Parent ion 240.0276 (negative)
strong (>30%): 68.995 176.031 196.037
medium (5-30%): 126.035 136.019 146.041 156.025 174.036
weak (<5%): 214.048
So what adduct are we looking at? [M-H]-
Predicted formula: C11H6F3NO2
Name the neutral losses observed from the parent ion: CO2 (carbon dioxide) to 196.037
Propose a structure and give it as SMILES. c1cccc2ncc(C(=O)O)c(C(F)(F)F)c12
Instrument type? Orbitrap ID-X
Which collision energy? NCE 60%
